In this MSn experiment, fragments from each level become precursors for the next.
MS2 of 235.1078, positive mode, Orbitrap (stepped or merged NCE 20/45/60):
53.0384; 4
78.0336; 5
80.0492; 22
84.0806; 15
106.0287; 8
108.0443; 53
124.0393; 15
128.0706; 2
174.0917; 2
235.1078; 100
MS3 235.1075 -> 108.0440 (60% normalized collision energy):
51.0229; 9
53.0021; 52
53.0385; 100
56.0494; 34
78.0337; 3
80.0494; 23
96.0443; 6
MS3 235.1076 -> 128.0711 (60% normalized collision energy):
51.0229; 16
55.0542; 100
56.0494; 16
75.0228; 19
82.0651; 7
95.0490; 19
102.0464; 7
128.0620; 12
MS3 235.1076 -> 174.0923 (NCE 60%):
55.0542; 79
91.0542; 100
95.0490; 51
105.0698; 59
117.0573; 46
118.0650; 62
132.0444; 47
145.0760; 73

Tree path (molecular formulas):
C12H15N2O3+ -(C6H9NO2)-> C6H6NO+
C12H15N2O3+ -(C6H5NO)-> C6H10NO2+
C12H15N2O3+ -(CH3NO2)-> C11H12NO+
adduct: [M+H]+
formula: C12H14N2O3
smiles: O=C(O)C1CCCCN1C(=O)c1cccnc1
